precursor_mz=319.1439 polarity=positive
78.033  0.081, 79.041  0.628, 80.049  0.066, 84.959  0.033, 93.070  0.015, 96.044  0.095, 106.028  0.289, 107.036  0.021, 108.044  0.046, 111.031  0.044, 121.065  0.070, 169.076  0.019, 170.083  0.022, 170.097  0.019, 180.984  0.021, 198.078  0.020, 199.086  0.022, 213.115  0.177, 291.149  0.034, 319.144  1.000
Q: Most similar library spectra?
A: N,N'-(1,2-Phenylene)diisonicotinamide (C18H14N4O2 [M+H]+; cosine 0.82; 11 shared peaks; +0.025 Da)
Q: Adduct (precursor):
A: [M+H]+
Q: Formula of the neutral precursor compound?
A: C20H18N2O2
Q: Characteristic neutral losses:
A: CO (carbon monoxide) to 291.149
Q: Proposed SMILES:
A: Cc1ccc(Oc2ccc(NC(=O)c3ccncc3)cc2)cc1C
Q: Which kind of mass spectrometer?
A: Orbitrap ID-X
Q: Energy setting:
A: NCE 20/45/60 merged
